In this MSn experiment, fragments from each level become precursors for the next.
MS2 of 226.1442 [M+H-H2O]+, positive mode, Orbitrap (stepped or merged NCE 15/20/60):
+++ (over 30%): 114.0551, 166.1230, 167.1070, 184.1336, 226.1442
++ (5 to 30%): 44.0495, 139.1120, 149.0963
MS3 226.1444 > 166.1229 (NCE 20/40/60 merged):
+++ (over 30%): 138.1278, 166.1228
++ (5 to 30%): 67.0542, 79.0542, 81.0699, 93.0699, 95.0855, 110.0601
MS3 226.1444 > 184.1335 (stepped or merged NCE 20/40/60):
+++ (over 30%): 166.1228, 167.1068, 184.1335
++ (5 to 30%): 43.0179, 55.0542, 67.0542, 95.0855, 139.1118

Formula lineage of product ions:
C12H20NO3+ -(C2H4O2)-> C10H16NO+
C12H20NO3+ -(C2H2O)-> C10H18NO2+
Question: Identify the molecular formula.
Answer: C12H21NO4
Question: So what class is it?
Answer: Lipids and lipid-like molecules > Fatty Acyls > Fatty acids and conjugates
Question: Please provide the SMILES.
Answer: CC(=O)NC(C)C(=O)CCCCC(C)C(=O)O
